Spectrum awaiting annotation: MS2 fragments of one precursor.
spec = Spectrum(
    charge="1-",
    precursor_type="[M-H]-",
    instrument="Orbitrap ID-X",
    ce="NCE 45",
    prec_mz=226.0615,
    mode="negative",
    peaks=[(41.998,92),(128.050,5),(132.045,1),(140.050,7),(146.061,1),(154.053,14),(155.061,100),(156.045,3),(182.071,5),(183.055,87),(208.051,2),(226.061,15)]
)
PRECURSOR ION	C12H8N3O2-
FRAGMENTS	183.055 C11H7N2O-, 182.071 C11H8N3-, 155.061 C10H7N2-, 154.053 C10H6N2-, 128.050 C9H6N-, 41.998 CNO-
FORMULA	C12H9N3O2
GROUPS	phenol; benzene ring; imidazole
SMILES	O=c1[nH]c(O)c(C=C2C=Nc3ccccc32)[nH]1
NAME	5-[(1H-indol-3-yl)methylidene]imidazolidine-2,4-dione
